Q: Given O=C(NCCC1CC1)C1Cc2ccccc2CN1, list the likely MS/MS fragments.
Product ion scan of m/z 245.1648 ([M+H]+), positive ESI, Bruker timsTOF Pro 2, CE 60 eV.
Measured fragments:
77.0387:10 103.0546:16 105.0704:15 115.0545:16 117.0575:29 130.0658:100 132.0812:16
CCS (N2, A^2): 162.7
